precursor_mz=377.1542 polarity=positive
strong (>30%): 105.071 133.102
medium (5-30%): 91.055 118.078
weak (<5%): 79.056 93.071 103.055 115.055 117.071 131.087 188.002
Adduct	[M+H]+
Neutral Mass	376.1457
Candidate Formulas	C15H23F2N4O3P (-1.8 ppm), C19H24N2O4S (+3.3 ppm), C16H22F2N2O6 (+6.2 ppm), C13H29O10P (-7.7 ppm); 111 CHNOPSFCl formulas within 10 ppm
Formula	C19H24N2O4S
Precursor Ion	C19H25N2O4S+
Fragments	188.002 C6H6NO4S+, 133.102 C10H13+, 131.087 C10H11+, 118.078 C9H10+, 117.071 C9H9+, 105.071 C8H9+, 91.055 C7H7+
Smiles	CNS(=O)(=O)c1cc(C(=O)N(Cc2ccc(C(C)C)cc2)C2CC2)co1
Instrument	Bruker timsTOF Pro 2
Collision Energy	40 eV
Ccs	196.6
